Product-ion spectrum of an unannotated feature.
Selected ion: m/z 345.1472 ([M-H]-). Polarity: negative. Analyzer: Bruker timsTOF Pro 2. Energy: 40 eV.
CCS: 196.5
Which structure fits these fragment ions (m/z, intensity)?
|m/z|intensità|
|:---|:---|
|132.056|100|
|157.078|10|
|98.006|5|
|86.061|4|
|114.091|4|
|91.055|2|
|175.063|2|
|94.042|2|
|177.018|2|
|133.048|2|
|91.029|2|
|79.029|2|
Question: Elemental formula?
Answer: C19H18N6O
Question: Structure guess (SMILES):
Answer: Cn1ncc2cc(C(=O)NCc3cnn(Cc4ccccc4)c3)cnc21
